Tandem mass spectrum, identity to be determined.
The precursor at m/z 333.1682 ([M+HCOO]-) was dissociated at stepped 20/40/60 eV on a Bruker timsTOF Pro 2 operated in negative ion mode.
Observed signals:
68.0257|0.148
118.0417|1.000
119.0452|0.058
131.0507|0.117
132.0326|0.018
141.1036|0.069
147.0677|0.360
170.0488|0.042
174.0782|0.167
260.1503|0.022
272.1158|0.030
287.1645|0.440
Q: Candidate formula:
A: C14H20N6O
Q: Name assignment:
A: 3-(3-methylbutan-2-yl)-1-{[2-(1H-1,2,4-triazol-1-yl)pyridin-3-yl]methyl}urea
Q: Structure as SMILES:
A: n1cccc(CNC(=O)NC(C)C(C)C)c1-n1cncn1
